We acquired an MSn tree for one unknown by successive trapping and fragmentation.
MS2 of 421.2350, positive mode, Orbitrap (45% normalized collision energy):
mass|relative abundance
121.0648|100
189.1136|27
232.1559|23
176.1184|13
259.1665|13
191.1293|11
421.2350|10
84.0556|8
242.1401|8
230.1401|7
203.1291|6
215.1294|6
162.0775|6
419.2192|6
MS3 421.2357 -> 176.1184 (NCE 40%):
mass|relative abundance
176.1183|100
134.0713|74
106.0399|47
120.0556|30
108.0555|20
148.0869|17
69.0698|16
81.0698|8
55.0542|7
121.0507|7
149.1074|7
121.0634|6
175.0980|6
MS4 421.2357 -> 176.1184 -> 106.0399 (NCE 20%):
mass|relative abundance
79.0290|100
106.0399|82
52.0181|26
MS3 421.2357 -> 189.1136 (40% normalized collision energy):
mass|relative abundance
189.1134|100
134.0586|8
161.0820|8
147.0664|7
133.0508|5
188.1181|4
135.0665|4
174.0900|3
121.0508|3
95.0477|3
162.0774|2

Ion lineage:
C23H29N6O2+ -(C13H15N3O2)-> C10H14N3+ -(C5H10)-> C5H4N3+
How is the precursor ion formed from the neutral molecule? [M+H]+
Formula: C23H28N6O2
So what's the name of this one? 3-(4-METHOXYPHENYL)-N-{1-[5-(4-METHYLPIPERIDIN-1-YL)PYRIMIDIN-4-YL]-1H-PYRAZOL-4-YL}PROPANAMIDE
Assigned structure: COc1ccc(CCC(=O)Nc2cnn(-c3ncncc3N3CCC(C)CC3)c2)cc1
